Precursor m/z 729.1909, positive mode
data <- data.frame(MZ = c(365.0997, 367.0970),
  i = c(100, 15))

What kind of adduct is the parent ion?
[2M+H]+
Deduce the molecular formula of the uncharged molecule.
C17H20N2O3S2
RDBE:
9
MS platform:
Bruker timsTOF Pro 2
CE:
20 eV
Collision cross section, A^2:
263.8
